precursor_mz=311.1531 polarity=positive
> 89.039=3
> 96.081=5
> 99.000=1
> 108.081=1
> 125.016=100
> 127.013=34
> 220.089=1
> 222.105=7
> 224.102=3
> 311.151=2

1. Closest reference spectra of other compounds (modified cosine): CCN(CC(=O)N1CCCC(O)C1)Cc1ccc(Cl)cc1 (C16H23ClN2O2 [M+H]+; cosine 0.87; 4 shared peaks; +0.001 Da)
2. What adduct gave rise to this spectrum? [M+H]+
3. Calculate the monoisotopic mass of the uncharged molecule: 310.1448
4. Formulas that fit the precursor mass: C14H28ClO3P (-2.0 ppm), C16H23ClN2O2 (+3.3 ppm), C12H21F3N4S (+6.2 ppm), C11H21ClF2N6 (-8.4 ppm), C17H18N4O2 (+9.2 ppm); 32 CHNOPSFCl formulas within 10 ppm
5. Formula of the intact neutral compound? C16H23ClN2O2
6. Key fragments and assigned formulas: 222.105 C13H17ClN+, 125.016 C7H6Cl+, 96.081 C6H10N+
7. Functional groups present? amide; methoxy; tertiary amine; benzene ring; piperidine; aryl chloride
8. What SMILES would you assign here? COCC(=O)NCC1CCN(Cc2ccccc2Cl)CC1
9. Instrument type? Bruker timsTOF Pro 2
10. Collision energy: 40 eV
11. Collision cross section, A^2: 171.0
